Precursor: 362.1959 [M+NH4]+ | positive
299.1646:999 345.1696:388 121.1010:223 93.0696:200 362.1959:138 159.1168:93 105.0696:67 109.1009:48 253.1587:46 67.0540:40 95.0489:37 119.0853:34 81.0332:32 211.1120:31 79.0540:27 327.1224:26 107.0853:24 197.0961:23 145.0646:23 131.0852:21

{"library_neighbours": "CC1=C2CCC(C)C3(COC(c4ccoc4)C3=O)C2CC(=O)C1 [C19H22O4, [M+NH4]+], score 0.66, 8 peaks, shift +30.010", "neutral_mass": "344.1624", "formula": "C20H24O5", "fragments": "345.1696 C20H25O5+, 299.1646 C19H23O3+, 121.1010 C9H13+", "neutral_losses": "H3N (ammonia from the adduct) to 345.1696", "class": "Lactones / Delta valerolactones", "name": "Isochiliolide lactone", "smiles": "CC1CCC2(C)C3(C)CCC2(OC3=O)C12CC(c1ccoc1)OC2=O", "instrument": "Orbitrap ID-X", "collision_energy": "merged NCE 15/20/60"}
